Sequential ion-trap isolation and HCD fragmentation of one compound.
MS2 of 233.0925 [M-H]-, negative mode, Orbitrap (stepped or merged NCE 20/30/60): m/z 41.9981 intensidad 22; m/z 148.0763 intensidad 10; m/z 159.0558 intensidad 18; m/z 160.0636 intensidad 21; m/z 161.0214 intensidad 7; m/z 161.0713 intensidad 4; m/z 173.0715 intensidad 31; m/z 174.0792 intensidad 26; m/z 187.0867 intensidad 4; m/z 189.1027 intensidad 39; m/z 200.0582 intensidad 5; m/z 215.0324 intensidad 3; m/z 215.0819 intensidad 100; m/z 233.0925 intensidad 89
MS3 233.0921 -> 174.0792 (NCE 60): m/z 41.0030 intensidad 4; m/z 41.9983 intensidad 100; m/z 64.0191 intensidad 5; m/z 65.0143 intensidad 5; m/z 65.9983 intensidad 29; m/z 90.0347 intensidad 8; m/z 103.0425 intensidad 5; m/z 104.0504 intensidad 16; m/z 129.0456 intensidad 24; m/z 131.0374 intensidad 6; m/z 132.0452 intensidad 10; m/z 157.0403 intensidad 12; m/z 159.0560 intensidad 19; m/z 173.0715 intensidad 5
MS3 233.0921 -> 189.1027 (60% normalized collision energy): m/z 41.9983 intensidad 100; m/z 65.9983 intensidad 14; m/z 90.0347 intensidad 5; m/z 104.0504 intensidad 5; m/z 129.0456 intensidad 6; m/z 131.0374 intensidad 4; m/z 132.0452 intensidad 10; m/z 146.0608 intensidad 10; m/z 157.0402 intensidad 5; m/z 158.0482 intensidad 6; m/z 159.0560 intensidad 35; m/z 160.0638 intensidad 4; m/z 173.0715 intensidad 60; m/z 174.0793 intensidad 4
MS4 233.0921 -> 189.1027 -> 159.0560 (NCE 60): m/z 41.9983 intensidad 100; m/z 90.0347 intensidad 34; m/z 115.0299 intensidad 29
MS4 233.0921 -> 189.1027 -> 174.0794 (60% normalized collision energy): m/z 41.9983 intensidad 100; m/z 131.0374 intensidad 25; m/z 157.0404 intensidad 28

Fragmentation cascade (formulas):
C12H13N2O3- -(C2H3O2)-> C10H10N2O-
C12H13N2O3- -(CO2)-> C11H13N2O- -(C2H6)-> C9H7N2O-
C12H13N2O3- -(CO2)-> C11H13N2O- -(CH3)-> C10H10N2O-
formula	C12H14N2O3
smiles	Cc1nc2onc(C)c2c(C)c1CCC(=O)O
